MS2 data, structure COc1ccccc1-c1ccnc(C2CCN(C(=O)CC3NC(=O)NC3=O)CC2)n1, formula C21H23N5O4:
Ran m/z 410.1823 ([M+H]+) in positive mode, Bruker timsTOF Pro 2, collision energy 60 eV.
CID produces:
<mzs>199.087 210.079 210.115 211.087 212.094 213.102 221.108 223.087 225.102 227.118 237.103 238.110 253.134 268.145 270.160 296.140</mzs>
<intensities>9.5 13.8 15.4 26.1 14.0 16.0 15.0 33.2 38.8 10.3 83.4 81.5 100.0 33.4 15.1 12.3</intensities>
<assignment>"C12H11N2O+" "" "C14H14N2+" "C13H11N2O+" "" "C13H13N2O+" "C15H13N2+" "C14H11N2O+" "C14H13N2O+" "C14H15N2O+" "C15H13N2O+" "" "C16H17N2O+" "C16H18N3O+" "C16H20N3O+" "C17H18N3O2+"</assignment>
CCS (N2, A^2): 191.1
